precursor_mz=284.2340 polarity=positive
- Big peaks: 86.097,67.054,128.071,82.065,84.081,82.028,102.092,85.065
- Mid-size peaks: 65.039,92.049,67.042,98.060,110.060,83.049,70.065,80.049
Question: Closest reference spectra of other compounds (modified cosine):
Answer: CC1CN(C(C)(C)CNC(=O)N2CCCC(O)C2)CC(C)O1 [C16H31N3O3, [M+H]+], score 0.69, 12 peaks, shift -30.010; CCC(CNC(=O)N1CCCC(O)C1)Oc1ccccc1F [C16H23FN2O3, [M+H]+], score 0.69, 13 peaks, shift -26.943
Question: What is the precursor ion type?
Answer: [M+H]+
Question: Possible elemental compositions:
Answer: C15H29N3O2 (+2.6 ppm), C8H26FN9O (+8.1 ppm)
Question: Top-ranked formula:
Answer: C15H29N3O2
Question: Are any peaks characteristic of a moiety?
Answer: 84.081 = tetrahydropyridinium (piperidine type)
Question: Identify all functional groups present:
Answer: alcohol; tertiary amine; urea; piperidine; pyrrolidine
Question: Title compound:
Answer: 3-(hydroxymethyl)-N-[2-methyl-2-(piperidin-1-yl)propyl]pyrrolidine-1-carboxamide
Question: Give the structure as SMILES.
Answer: N1(C(C)(C)CNC(=O)N2CCC(CO)C2)CCCCC1
Question: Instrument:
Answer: Bruker timsTOF Pro 2
Question: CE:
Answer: 60 eV
Question: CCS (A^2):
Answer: 170.3
